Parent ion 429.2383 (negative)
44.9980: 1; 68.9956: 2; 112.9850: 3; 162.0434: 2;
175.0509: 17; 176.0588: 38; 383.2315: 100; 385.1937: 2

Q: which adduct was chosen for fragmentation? [M+HCOO]-
Formula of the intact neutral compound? C23H32N2O3
Neutral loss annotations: CH2O2 (formic acid from the adduct) to 383.2315
Molecule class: Organoheterocyclic compounds > Isoindoles and derivatives > Isoindoles
SMILES: CC1CCC2C(C)(C)C(O)CCC2(C)C12Cc1c(O)cc3c(c1O2)C(N)=NC3
Instrument: Orbitrap ID-X
CE: stepped or merged NCE 15/20/60
